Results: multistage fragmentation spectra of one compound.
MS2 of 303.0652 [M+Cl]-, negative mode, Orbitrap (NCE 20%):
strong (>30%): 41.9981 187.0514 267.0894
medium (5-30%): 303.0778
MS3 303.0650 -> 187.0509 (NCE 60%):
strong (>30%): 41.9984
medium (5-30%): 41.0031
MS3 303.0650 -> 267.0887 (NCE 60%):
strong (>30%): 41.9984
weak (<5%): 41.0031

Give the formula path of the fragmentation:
C14H12ClN4O2- -(C4H5ClN2)-> C10H7N2O2-
C14H12ClN4O2- -(ClH)-> C14H11N4O2-
Which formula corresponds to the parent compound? C14H12N4O2
Resolved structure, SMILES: C(NC(=O)c1cc(-c2ccccc2)no1)c1cnc[nH]1
